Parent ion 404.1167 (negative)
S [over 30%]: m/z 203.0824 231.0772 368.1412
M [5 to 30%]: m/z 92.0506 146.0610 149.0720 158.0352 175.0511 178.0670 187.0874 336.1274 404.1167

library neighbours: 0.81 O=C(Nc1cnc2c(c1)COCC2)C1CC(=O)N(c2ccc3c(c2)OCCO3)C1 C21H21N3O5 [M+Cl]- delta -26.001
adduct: [M+Cl]-
formula: C20H20FN3O3
fragments: 368.1412 C20H19FN3O3-, 231.0772 C12H11N2O3-, 203.0824 C11H11N2O2-
groups: amide, lactam, benzene ring, aryl fluoride
smiles: C1(C(=O)Nc2cccc(C(=O)NC)c2)CC(=O)N(c2ccc(F)c(C)c2)C1
instrument: Orbitrap ID-X, MSn scans merged into one pseudo-MS2
collision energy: NCE 15/20/40/60 merged
